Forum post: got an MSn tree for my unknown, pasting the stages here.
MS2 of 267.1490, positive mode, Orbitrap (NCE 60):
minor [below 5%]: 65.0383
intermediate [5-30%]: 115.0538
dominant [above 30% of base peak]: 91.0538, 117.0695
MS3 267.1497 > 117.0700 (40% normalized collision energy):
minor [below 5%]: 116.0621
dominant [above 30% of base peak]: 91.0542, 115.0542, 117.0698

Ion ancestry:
C17H19N2O+ -(C8H10N2O)-> C9H9+
Adduct	[M+H]+
Formula	C17H18N2O
Smiles	O=C(NCc1ccccc1)NC1Cc2ccccc2C1
